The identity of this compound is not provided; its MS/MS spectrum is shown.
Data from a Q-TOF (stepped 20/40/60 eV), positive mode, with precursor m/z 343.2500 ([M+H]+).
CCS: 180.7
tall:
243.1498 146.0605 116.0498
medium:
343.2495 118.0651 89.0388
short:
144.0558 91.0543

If [M+H]+ is correct, the neutral compound is 343.2500 - 1.0073 = 342.2427 Da.
With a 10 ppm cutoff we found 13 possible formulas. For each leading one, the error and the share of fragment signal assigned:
C12H32ClFN8 +1.4 ppm, 40%
C20H30N4O +2.2 ppm, 100%
C15H30F4N4 +6.0 ppm, 40%
C13H27FN10 +6.7 ppm, 48%
On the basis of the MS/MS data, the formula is C20H30N4O (+2.2 ppm; 8 rings and double bonds).
What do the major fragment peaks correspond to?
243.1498 C15H19N2O+, loss of C5H12N2
146.0605 C9H8NO+, loss of C11H23N3
118.0651 C8H8N+, loss of C12H23N3O
116.0498 C8H6N+, loss of C12H25N3O
89.0388 C7H5+, loss of C13H26N4O
The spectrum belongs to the C20H30N4O compound COc1ccc(C#N)cc1CN1CCCCC(N2CCN(C)CC2)C1.
